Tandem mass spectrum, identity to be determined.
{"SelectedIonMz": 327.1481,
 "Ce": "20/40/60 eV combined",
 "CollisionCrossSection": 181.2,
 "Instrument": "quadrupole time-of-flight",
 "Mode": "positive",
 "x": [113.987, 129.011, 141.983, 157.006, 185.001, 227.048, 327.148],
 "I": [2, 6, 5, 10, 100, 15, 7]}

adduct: [M+H]+
neutral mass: 326.1397
precursor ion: C16H24ClN2O3+
fragments: 227.048 C11H12ClO3+; 185.001 C8H6ClO3+; 157.006 C7H6ClO2+; 129.011 C6H6ClO+
formula: C16H23ClN2O3
rdbe: 6
groups: amide; methoxy; secondary amine; benzene ring; piperazine; aryl chloride
smiles: COc1cc(C(=O)N2CCNC(C)C2)cc(Cl)c1OC(C)C
